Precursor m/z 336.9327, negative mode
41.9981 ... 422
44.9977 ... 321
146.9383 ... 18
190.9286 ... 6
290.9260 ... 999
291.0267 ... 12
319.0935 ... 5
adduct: [M+HCOO]-
formula: C7H5IN2O3
fragments: 290.9260 C7H4IN2O3-; 41.9981 CNO-
class: Benzoic acids and derivatives
smiles: NC(=O)c1ccc(I)c([N+](=O)[O-])c1
name: 4-Iodo-3-nitrobenzamide
instrument: Orbitrap ID-X
collision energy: NCE 20%
